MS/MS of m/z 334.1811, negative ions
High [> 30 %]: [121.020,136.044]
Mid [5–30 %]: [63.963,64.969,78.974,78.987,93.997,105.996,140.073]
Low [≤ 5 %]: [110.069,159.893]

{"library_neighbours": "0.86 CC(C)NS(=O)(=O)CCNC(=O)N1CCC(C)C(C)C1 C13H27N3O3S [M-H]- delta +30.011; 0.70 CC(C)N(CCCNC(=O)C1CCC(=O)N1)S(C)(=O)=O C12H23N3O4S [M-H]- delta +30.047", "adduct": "[M-H]-", "candidate_formulas": "C14H27ClFN5O (-1.3 ppm), C14H29N3O4S (+1.5 ppm), C10H22F5N7 (+8.0 ppm), C11H25N7O5 (-10.0 ppm); 26 CHNOPSFCl formulas within 10 ppm", "formula": "C14H29N3O4S", "smiles": "CC(C)N(CCCNC(=O)CNC(=O)C(C)(C)C)S(C)(=O)=O", "instrument": "Bruker timsTOF Pro 2", "collision_energy": "60 eV", "ccs": "180.7"}
